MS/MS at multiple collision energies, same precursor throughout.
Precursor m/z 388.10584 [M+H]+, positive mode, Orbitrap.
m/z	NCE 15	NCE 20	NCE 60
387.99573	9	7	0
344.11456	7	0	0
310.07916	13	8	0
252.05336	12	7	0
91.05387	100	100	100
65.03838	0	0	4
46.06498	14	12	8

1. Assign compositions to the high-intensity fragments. 252.05336 C11H11ClN3O2+; 91.05387 C7H7+
2. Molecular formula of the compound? C19H18ClN3O4
3. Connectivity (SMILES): O=C1Nc2nc(Cl)ccc2C2(CCN(C(=O)OCc3ccccc3)CC2)O1
